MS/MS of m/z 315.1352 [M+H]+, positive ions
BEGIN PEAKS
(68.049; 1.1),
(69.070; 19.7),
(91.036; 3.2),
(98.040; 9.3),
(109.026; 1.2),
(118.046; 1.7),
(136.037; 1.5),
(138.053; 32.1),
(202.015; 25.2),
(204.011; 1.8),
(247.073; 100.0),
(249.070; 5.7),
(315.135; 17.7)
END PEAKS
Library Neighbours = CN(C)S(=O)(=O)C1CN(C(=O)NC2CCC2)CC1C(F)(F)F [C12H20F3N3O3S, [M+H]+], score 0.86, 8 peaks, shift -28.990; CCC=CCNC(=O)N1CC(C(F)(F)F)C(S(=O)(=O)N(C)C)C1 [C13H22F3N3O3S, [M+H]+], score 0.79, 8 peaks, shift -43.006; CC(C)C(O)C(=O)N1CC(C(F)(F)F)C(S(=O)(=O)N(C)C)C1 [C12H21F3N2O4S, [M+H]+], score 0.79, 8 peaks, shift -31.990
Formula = C12H21F3N2O2S
Diagnostic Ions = 69.070 = prenyl cation
Smiles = C1C(S(=O)(=O)N(C)C)C(C(F)(F)F)CN1CC=C(C)C
Instrument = Bruker timsTOF Pro 2
Collision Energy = 20/40/60 eV combined
Ccs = 162.4
